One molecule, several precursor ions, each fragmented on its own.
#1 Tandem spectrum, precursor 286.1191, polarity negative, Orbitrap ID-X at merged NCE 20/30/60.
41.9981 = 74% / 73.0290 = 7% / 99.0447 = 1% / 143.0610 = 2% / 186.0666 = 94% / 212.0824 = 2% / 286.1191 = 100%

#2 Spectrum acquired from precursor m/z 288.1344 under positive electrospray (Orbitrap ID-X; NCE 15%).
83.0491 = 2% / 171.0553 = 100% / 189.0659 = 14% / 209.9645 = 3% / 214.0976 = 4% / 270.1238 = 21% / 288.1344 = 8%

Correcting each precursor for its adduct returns 287.1264 from 286.1191 as [M-H]-; 287.1271 from 288.1344 as [M+H]+.
What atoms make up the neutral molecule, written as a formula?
C15H17N3O3
Key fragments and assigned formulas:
from the [M-H]- precursor, 186.0666 C10H8N3O-, 73.0290 C3H5O2-, 41.9981 CNO-
SMILES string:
CC(NC(=O)c1ccc(-n2cccn2)cc1)C(C)C(=O)O
